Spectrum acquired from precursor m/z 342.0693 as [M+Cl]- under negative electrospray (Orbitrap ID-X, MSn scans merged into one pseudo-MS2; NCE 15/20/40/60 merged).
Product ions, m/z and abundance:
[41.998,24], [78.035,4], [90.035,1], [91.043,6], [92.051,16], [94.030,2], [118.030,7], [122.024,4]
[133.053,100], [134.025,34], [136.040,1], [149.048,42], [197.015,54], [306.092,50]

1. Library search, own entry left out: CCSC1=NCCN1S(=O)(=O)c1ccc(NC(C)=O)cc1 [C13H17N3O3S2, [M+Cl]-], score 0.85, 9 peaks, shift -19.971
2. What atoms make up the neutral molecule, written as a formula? C14H17N3O3S
3. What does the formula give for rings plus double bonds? 8
4. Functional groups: amide; benzene ring; imidazole
5. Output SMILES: CCc1nc(C)cn1S(=O)(=O)c1ccc(NC(C)=O)cc1
